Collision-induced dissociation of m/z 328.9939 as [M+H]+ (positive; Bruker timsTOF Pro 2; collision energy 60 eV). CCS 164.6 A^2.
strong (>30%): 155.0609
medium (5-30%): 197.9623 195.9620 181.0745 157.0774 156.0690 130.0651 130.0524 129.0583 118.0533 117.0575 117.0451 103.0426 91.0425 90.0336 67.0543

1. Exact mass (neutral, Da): 327.9881
2. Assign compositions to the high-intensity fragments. 156.0690 C10H8N2+, 155.0609 C10H7N2+, 130.0524 C8H6N2+, 117.0451 C7H5N2+, 67.0543 C5H7+
3. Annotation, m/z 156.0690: C10H8N2+
4. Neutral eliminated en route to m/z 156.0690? C2H6BrO2S
5. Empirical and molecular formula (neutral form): C12H13BrN2O2S
6. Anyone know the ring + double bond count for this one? 7
7. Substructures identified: aniline nitrogen, nitrile, benzene ring, aryl bromide
8. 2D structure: C(#N)c1cc(Br)ccc1NCC1CCCS1(=O)=O
